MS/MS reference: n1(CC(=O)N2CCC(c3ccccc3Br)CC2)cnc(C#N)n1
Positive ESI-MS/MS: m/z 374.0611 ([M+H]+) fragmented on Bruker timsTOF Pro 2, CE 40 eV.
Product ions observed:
strong (>30%): 70.066 116.063 130.080 238.023 252.039
medium (5-30%): 84.083 129.070 158.096 160.112 238.027
weak (<5%): 67.052 82.076 283.037
Collision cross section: 190.2
